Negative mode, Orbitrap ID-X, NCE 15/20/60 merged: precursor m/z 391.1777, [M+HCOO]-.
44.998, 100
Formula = C21H22N4O
Rdbe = 13
Smiles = Cc1ccccc1C1CC(N(C(=O)c2cnc3nccn3c2)C2CC2)C1
